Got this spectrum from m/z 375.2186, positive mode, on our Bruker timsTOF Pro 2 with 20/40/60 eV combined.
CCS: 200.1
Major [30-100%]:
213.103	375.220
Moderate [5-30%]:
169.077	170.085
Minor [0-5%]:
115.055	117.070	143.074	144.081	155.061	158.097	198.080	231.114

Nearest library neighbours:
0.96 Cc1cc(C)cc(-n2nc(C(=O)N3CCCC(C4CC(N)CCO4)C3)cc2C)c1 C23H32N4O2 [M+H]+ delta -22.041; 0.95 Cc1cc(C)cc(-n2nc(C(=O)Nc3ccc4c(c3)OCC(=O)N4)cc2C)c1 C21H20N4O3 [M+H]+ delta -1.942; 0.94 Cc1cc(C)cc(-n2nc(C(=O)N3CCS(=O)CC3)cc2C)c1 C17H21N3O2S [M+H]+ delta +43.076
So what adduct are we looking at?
[M+H]+
Possible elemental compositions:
C12H31FN6O4S (+0.5 ppm), C23H26N4O (+1.8 ppm), C12H26N10O4 (-6.7 ppm); 51 CHNOPSFCl formulas within 10 ppm
Which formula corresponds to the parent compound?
C23H26N4O
Fragment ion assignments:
213.103 C13H13N2O+; 170.085 C11H10N2+; 169.077 C11H9N2+; 155.061 C10H7N2+
Q: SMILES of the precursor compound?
Cc1cc(C)cc(-n2nc(C(=O)N3CCC(c4ccncc4)CC3)cc2C)c1
